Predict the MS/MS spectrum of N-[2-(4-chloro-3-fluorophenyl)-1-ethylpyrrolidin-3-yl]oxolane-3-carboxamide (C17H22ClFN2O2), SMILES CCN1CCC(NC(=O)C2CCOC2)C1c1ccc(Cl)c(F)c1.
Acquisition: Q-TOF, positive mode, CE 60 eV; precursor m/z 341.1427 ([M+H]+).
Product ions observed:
Tall [> 30 %]: [133.045 [C9H6F+], 134.053 [C9H7F+], 143.006 [C7H5ClF+], 146.053 [C10H7F+], 161.064 [C10H8FN+], 162.071 [C10H9FN+], 163.079 [C10H10FN+], 176.087 [C11H11FN+], 196.033 [C10H8ClFN+], 197.039, 198.042, 226.080 [C12H14ClFN+]]
Medium [5–30 %]: [137.064 [C8H8FN+], 148.057 [C9H7FN+], 148.069 [C10H9F+]]
CCS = 181.5
